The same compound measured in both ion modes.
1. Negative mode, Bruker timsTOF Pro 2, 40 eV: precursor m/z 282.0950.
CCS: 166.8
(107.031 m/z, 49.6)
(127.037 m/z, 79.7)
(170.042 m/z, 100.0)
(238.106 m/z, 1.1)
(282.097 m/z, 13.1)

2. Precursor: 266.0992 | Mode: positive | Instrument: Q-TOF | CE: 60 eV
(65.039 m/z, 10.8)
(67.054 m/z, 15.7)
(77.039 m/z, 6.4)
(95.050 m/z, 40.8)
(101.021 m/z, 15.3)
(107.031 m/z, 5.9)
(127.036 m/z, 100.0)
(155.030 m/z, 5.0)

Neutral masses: 283.1023 from 282.0950 as [M-H]-, 283.1025 from 266.0992 as [M+H-H2O]+.
What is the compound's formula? C14H15F2NO3. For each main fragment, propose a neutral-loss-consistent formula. from the [M+H-H2O]+ precursor, 155.030 C8H5F2O+, 127.036 C7H5F2+, 77.039 C6H5+, 67.054 C5H7+, 65.039 C5H5+. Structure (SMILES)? O=C(NC1CCCC1C(=O)O)c1ccc(C(F)F)cc1.
